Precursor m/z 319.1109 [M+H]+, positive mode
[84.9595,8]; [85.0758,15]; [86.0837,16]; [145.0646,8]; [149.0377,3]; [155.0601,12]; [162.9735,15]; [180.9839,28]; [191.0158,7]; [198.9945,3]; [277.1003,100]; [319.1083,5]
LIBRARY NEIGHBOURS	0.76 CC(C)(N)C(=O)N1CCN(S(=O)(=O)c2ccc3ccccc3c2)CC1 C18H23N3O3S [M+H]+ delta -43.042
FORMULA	C16H18N2O3S
GROUPS	amide; sulfonamide; benzene ring; piperazine
SMILES	CC(=O)N1CCN(S(=O)(=O)c2cccc3ccccc23)CC1
INSTRUMENT	Orbitrap ID-X
COLLISION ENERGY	NCE 30%
